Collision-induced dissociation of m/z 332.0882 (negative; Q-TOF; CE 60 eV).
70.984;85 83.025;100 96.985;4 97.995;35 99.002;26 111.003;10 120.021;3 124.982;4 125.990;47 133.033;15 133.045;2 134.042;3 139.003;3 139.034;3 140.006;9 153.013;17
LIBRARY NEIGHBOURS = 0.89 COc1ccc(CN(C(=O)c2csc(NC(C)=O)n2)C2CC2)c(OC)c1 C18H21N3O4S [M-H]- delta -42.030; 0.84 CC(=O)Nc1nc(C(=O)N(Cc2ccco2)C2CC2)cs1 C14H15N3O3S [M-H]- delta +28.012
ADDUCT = [M-H]-
NEUTRAL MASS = 333.0947
FORMULA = C16H16FN3O2S
FRAGMENTS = 153.013 C6H5N2OS-, 134.042 C8H5FN-, 124.982 C4HN2OS-, 99.002 C3H3N2S-, 96.985 C3HN2S-
GROUPS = amide, benzene ring, thiazole, aryl fluoride
SMILES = CC(=O)Nc1nc(C(=O)N(Cc2ccc(F)cc2)C2CC2)cs1
